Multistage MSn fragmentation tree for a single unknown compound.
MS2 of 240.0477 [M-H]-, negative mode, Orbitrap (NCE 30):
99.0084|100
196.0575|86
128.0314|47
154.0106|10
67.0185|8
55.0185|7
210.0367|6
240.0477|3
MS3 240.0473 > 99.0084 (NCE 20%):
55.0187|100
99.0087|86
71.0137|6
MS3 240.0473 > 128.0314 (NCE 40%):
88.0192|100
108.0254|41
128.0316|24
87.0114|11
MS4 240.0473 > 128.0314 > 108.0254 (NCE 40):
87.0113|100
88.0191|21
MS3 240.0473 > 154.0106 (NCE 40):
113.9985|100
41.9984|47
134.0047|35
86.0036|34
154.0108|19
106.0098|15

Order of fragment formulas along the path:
C11H8F2NO3- -(C7H5F2N)-> C4H3O3-
C11H8F2NO3- -(C5H4O3)-> C6H4F2N- -(FH)-> C6H3FN-
C11H8F2NO3- -(C4H6O2)-> C7H2F2NO-
What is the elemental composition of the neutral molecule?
C11H9F2NO3
What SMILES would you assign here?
c1(F)cc(F)cc(N2CC(C(=O)O)CC2=O)c1
